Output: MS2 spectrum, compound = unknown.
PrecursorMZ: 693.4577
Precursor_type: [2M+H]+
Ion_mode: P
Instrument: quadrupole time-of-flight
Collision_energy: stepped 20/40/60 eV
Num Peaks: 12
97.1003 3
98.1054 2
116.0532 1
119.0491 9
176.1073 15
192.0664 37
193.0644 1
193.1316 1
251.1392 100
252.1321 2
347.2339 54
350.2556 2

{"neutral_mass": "346.2256", "precursor_ion": "C40H61N4O6+", "fragments": "347.2339 C20H31N2O3+; 251.1392 C13H19N2O3+; 192.0664 C10H10NO3+; 176.1073 C11H14NO+; 119.0491 C8H7O+", "formula": "C20H30N2O3", "rdbe": "7", "groups": "amide, benzene ring", "smiles": "CC(C)NC(=O)c1cccc(CNC(=O)COC2CCCCC2C)c1"}
